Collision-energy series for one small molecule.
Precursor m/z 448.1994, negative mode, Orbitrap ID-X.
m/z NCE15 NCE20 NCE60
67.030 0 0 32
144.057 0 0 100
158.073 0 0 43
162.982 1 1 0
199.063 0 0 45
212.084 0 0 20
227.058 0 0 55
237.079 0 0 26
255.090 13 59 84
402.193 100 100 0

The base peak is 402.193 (C23H24N5O2-) when the collision energy is low and 144.057 (C8H6N3-) when it is high.
In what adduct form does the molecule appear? [M+HCOO]-. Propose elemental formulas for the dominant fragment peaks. 402.193 C23H24N5O2-, 255.090 C13H11N4O2-, 237.079 C13H9N4O-, 212.084 C12H10N3O-, 199.063 C10H7N4O-, 158.073 C9H8N3-, 144.057 C8H6N3-, 67.030 C3H3N2-. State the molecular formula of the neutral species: C23H25N5O2. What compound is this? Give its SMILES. Cc1cc(C)c(N2CC(C(=O)NCc3ccnc(-n4ccnc4)c3)CC2=O)c(C)c1.
